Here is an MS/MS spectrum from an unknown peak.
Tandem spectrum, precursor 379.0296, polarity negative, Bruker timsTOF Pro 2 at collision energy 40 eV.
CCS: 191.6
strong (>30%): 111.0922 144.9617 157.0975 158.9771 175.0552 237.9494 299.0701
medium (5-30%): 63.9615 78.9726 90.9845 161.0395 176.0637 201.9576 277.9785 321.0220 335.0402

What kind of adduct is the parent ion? [M-H]-
Formula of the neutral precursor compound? C14H18Cl2N2O4S
Detected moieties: carboxylic acid; tertiary amine; sulfonamide; benzene ring; piperidine; aryl chloride
Proposed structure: O=C(O)CN1CCC(NS(=O)(=O)Cc2cc(Cl)cc(Cl)c2)CC1
Compound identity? 2-{4-[(3,5-dichlorophenyl)methanesulfonamido]piperidin-1-yl}acetic acid
